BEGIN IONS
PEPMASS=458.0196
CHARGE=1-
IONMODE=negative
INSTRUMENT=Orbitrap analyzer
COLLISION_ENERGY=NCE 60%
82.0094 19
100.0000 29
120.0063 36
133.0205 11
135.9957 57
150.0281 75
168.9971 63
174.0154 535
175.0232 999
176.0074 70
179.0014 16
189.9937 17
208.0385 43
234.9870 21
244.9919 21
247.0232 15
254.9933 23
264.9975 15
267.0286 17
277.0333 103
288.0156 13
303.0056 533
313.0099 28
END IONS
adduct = [M-H]-
formula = C18H11Cl2F4N5O
smiles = O=C(NC(=Nc1cc(C(F)(F)F)[nH]n1)Nc1cc(F)cc(Cl)c1)c1cccc(Cl)c1
name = Parimifasor
